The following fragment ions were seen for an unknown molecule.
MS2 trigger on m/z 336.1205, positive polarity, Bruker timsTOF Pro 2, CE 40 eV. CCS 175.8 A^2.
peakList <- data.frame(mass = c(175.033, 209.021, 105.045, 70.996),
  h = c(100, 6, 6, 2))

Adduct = [M+H]+
Precursor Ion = C16H22N3OS2+
Fragments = 209.021 C9H9N2S2+, 175.033 C9H7N2S+
Formula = C16H21N3OS2
Rdbe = 8
Groups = amide; thioether; pyridine; thiazole
Smiles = CC(C)(C)NC(=O)CCSCc1csc(-c2ccccn2)n1
